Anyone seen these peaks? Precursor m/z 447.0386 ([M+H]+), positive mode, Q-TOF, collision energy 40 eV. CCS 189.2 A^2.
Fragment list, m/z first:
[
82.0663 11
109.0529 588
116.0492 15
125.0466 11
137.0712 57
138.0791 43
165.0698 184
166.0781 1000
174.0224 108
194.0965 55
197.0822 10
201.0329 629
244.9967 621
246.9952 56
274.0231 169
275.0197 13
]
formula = C20H19BrN2O3S
smiles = COc1cncc(S(=O)(=O)N(C)C(c2ccccc2)c2ccccc2Br)c1
